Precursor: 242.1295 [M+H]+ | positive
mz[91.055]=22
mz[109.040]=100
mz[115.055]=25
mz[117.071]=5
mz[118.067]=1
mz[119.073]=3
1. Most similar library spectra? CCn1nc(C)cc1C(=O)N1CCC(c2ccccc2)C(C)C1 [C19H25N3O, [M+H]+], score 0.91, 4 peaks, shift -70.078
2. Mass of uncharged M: 241.1215
3. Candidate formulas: C14H15N3O (+3.0 ppm), C9H15F4N3 (+8.3 ppm), C7H12FN9 (+9.3 ppm), C10H21ClFNO2 (-9.4 ppm); 11 CHNOPSFCl formulas within 10 ppm
4. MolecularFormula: C14H15N3O
5. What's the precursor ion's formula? C14H16N3O+
6. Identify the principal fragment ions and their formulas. 119.073 C8H9N+; 117.071 C9H9+; 115.055 C9H7+; 109.040 C5H5N2O+; 91.055 C7H7+
7. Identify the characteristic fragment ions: 91.055 = benzyl/tropylium
8. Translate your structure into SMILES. Cc1cc(C(=O)NC2CC2c2ccccc2)[nH]n1
9. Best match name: 3-methyl-N-(2-phenylcyclopropyl)-1H-pyrazole-5-carboxamide
10. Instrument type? Bruker timsTOF Pro 2
11. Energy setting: 60 eV
12. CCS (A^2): 154.7
